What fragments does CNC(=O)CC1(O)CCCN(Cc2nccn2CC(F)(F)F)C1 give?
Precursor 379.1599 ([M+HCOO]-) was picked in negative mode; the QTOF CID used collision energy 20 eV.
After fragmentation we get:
abundant [over 30%]	273.136,293.142
less abundant [5 to 30%]	216.115
low abundance [up to 5%]	231.125,313.148,379.159
CCS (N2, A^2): 176.2
